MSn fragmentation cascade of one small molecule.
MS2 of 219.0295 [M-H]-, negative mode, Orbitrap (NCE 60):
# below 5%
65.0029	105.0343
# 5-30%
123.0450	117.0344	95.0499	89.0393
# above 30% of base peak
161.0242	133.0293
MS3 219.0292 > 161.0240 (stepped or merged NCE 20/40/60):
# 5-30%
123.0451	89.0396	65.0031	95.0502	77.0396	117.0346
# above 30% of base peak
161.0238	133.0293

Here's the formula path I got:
C11H7O5- -(C2H2O2)-> C9H5O3-
{"formula": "C11H8O5", "class": "Coumarins and derivatives", "smiles": "O=C(O)COc1ccc2ccc(=O)oc2c1"}
